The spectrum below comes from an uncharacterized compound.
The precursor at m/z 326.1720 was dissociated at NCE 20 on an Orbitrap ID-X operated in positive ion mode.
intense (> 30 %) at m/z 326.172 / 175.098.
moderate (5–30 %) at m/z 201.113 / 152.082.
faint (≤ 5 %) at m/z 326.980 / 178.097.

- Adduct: [M+H]+
- Calculate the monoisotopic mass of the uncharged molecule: 325.1651
- Proposed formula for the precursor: C16H20N7O+
- Major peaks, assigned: 201.113 C11H13N4+, 175.098 C9H11N4+, 152.082 C7H10N3O+
- Peak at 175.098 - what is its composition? C9H11N4+
- Neutral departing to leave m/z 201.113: C5H7N3O
- Formula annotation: C16H19N7O
- rdbe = 11
- Substructure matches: methoxy; piperazine; pyrazole; pyrimidine
- Write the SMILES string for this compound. c1cn2nc(C)cc2c(N2CCN(c3nccc(OC)n3)CC2)n1
- Title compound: 4-methoxy-2-(4-{2-methylpyrazolo[1,5-a]pyrazin-4-yl}piperazin-1-yl)pyrimidine
